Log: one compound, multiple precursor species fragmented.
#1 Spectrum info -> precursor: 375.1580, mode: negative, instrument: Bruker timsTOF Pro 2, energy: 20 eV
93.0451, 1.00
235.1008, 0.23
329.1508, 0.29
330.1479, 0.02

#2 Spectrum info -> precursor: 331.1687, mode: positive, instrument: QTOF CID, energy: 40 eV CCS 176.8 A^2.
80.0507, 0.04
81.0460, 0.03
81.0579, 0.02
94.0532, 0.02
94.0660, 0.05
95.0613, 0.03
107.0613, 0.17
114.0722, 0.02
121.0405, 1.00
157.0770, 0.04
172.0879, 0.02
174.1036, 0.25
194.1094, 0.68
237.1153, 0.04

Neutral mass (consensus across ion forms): 330.1598 from 375.1580 as [M+HCOO]-, 330.1614 from 331.1687 as [M+H]+
Formula: C16H19FN6O
Fragments: from the [M+H]+ precursor, 237.1153 C11H14FN4O+; 194.1094 C10H13FN3+; 174.1036 C7H13FN3O+; 157.0770 C7H10FN2O+; 121.0405 C6H5N2O+
Name: 3-{[(2S,4S)-4-fluoro-1-[(pyrimidin-2-yl)methyl]pyrrolidin-2-yl]methyl}-1-(pyridin-3-yl)urea
Smiles: n1cccnc1CN1CC(F)CC1CNC(=O)Nc1cccnc1
